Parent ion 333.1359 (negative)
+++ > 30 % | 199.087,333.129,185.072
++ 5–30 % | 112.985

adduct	[M-H]-
candidate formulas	C19H18N4O2 (+0.6 ppm), C9H16F2N10O2 (+1.8 ppm), C19H26OS2 (+2.0 ppm), C18H22O6 (+4.6 ppm); 29 CHNOPSFCl formulas within 5 ppm
formula	C19H18N4O2
fragments	199.087 C12H11N2O-; 185.072 C11H9N2O-
smiles	c1cc(C)ccc1-c1cc(=O)n(CC(=O)NCc2ccncc2)cn1
instrument	Orbitrap ID-X
collision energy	stepped or merged NCE 20/30/60
